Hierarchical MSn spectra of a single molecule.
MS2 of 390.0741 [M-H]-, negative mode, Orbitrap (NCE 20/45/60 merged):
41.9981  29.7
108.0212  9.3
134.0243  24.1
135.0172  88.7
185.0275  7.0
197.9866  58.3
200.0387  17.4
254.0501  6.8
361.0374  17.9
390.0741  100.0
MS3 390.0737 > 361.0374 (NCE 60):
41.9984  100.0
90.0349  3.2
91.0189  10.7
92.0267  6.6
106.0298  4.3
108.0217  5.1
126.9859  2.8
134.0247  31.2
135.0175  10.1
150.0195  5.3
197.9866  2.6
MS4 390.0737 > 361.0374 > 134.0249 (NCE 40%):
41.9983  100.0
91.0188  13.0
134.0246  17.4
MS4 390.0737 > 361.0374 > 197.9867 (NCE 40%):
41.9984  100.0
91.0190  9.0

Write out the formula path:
C15H15F3N3O4S- -(C2H5)-> C13H10F3N3O4S- -(C6H6F3N2)-> C7H4NO4S-
FORMULA: C15H16F3N3O4S
SMILES: FC(F)(F)c1ccn(C(C)C(=O)NS(=O)(=O)c2cccc(OCC)c2)n1
